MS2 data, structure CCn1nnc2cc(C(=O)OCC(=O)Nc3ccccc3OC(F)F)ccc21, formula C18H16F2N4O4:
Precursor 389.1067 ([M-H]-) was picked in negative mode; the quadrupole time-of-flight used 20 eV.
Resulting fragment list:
190.0618; 100 C9H8N3O2- / 389.1060; 51 C18H15F2N4O4- / 146.0720; 7 C8H8N3- / 118.0304; 4
